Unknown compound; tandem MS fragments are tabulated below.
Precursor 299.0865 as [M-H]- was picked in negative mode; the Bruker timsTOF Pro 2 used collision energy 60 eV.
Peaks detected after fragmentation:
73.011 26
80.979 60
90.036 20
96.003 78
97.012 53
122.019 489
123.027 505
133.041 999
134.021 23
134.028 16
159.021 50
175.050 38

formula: C16H16N2O2S
smiles: CC(=O)Nc1cccc(NC(=O)c2sccc2C2CC2)c1
